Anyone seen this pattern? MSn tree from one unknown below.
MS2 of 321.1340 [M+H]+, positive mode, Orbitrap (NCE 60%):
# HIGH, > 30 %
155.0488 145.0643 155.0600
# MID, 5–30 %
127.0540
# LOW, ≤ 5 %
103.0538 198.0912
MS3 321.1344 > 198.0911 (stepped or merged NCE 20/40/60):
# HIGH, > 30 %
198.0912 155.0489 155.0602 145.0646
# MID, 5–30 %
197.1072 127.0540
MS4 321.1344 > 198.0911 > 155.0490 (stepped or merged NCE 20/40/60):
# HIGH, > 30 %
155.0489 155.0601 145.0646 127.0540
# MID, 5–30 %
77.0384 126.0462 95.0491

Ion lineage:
C18H17N4O2+ -(C5H5N3O)-> C13H12NO+ -(C2H5N)-> C11H7O+
Molecular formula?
C18H16N4O2
Enter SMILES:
c1nccnc1C(=O)NCCNC(=O)c1ccc2ccccc2c1
